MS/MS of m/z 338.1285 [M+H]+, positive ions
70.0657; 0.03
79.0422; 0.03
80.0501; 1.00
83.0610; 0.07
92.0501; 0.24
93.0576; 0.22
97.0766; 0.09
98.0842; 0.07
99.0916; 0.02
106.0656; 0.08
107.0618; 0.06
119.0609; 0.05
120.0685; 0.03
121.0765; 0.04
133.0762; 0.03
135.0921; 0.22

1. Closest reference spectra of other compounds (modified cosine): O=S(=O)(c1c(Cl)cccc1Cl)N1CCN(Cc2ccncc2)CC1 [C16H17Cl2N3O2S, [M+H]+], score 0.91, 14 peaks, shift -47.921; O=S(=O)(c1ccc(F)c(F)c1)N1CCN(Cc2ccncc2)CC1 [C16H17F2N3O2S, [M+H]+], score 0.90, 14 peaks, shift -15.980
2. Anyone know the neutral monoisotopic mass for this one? 337.1209
3. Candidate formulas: C14H25ClNO4P (+0.7 ppm), C14H19N5O3S (+1.1 ppm), C12H21F2N5S2 (+1.7 ppm); 59 CHNOPSFCl formulas within 10 ppm
4. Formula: C14H19N5O3S
5. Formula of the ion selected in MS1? C14H20N5O3S+
6. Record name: 5-methyl-4-({4-[(pyridin-4-yl)methyl]piperazin-1-yl}sulfonyl)-1,2-oxazol-3-amine
7. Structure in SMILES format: Cc1onc(N)c1S(=O)(=O)N1CCN(Cc2ccncc2)CC1
8. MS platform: Bruker timsTOF Pro 2
9. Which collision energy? 60 eV
10. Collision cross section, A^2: 172.2
